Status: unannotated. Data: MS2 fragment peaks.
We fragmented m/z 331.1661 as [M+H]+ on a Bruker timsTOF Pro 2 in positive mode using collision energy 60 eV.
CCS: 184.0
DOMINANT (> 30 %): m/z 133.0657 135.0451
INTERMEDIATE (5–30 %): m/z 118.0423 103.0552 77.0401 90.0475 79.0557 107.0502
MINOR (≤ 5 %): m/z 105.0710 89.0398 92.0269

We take [M+H]+, so the intact neutral weighs 331.1661 - 1.0073 = 330.1588 Da.
Accurate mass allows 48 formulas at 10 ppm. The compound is C18H22N2O4 (+2.6 ppm, 9 rings plus double bonds).
Assigned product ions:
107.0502 C7H7O+, loss of C11H16N2O3
90.0475 C7H6+, loss of C11H17N2O4
79.0557 C6H7+, loss of C12H16N2O4
77.0401 C6H5+, loss of C12H18N2O4; phenyl
Correct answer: COC(=O)C1(NCc2ncc(-c3ccc(OC)cc3)o2)CCCC1 with formula C18H22N2O4
